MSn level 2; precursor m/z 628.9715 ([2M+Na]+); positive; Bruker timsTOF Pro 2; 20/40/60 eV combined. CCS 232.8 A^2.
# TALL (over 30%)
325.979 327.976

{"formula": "C10H10ClN3O2S2", "rdbe": "7"}
